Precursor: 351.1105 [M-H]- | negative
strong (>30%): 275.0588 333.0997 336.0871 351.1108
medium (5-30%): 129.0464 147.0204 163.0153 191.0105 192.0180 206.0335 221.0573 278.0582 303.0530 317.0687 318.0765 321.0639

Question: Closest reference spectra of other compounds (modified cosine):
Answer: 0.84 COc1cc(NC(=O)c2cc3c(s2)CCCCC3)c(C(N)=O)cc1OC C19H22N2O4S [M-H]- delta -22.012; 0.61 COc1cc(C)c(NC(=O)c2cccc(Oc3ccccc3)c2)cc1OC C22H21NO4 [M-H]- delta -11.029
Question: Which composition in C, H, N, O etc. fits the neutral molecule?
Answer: C18H16N4O4
Question: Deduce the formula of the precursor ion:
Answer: C18H15N4O4-
Question: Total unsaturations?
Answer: 13
Question: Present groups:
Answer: amide; methoxy; benzene ring
Question: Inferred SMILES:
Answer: COc1cc(NC(=O)c2cnc3ccccc3n2)c(C(N)=O)cc1OC
Question: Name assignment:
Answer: N-(2-carbamoyl-4,5-dimethoxyphenyl)quinoxaline-2-carboxamide
Question: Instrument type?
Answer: Bruker timsTOF Pro 2
Question: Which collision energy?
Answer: 20/40/60 eV combined
Question: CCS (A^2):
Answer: 186.4
